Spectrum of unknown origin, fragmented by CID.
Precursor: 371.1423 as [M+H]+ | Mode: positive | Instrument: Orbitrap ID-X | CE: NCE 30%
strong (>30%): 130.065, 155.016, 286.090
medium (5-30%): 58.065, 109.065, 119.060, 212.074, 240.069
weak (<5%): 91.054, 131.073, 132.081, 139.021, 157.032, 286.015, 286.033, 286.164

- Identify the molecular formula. C20H22N2O3S
- Annotated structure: Cc1ccc(S(=O)(=O)N2Cc3ccccc3CC2C(=O)N2CCC2)cc1
